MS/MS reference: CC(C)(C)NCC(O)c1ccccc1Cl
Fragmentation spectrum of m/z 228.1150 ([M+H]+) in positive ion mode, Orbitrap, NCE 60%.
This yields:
Major (above 30% of base peak): 91.0542 118.0654 119.0729 | Moderate (5-30%): 57.0698 117.0576 154.0421 | Minor (below 5%): 102.0465 137.0155
